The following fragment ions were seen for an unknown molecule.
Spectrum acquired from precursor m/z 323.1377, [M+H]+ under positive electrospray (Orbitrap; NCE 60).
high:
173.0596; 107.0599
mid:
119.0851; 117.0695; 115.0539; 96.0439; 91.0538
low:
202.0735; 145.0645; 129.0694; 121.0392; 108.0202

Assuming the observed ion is [M+H]+, M is 323.1377 - 1.0073 = 322.1304 Da.
Candidate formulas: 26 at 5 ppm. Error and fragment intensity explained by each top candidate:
C12H15FN8O2 +0.7 ppm, 100%
C13H19N6O2P -0.9 ppm, 100%
C19H18N2O3 -4.1 ppm, 100%
Parsimony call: C19H18N2O3 (-4.1 ppm, RDBE 12) beats C12H15FN8O2, which covers the fragments equally but needs more heteroatom kinds.
Fragment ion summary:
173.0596 C11H9O2+, loss of C8H10N2O
119.0851 C9H11+, loss of C10H8N2O3
117.0695 C9H9+, loss of C10H10N2O3
115.0539 C9H7+, loss of C10H12N2O3
107.0599 C6H7N2+, loss of C13H12O3
Putative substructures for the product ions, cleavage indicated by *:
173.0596 *C(=O)c1oc2ccc(C)cc2c1C
107.0599 *Nc1ccc(N*)cc1
Structure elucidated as CC(=O)Nc1ccc(NC(=O)c2oc3ccc(C)cc3c2C)cc1; its formula is C19H18N2O3.
